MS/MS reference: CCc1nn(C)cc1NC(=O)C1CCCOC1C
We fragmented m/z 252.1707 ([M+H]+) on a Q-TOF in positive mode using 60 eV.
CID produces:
strong [30-100%]	69.045 / 80.050 [C5H6N+] / 82.053 [C4H6N2+] / 82.066 [C5H8N+] / 83.061 [C4H7N2+] / 95.061 [C5H7N2+] / 109.076 [C6H9N2+] / 124.051 [C5H6N3O+] / 124.088 [C6H10N3+] / 152.083 [C7H10N3O+]
medium [5-30%]	77.039 [C6H5+] / 79.055 [C6H7+] / 81.045 [C4H5N2+] / 81.071 [C6H9+] / 96.056 [C4H6N3+] / 109.064 [C7H9O+] / 110.071 [C5H8N3+] / 122.035 [C5H4N3O+] / 136.051 [C6H6N3O+]
CCS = 161.9
